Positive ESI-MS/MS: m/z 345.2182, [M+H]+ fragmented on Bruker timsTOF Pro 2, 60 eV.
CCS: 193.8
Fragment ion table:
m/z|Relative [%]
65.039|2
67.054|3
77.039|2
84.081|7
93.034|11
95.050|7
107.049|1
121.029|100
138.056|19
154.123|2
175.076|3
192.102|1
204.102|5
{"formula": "C20H28N2O3", "smiles": "O=C(NC1CCCC1N1CCC(O)C1)c1ccc(OC2CCC2)cc1", "name": "4-cyclobutoxy-N-[(1R,2S)-2-(3-hydroxypyrrolidin-1-yl)cyclopentyl]benzamide"}
